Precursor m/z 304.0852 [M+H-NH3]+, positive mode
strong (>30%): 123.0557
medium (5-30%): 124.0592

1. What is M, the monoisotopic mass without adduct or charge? 320.1040
2. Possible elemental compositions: C12H20N2O6S (+0.8 ppm), C15H17ClN4O2 (+1.5 ppm), C9H22Cl2N4O4 (+8.3 ppm), C10H19F3N2O4S (+8.5 ppm); 71 CHNOPSFCl formulas within 10 ppm
3. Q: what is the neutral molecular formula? C15H17ClN4O2
4. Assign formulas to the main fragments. 123.0557 C6H7N2O+
5. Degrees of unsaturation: 9
6. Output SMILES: Cc1c(C(=O)NC(C)(C(N)=O)c2cccc(Cl)c2)cnn1C
7. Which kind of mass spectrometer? Bruker timsTOF Pro 2
8. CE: 40 eV
9. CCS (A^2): 175.9
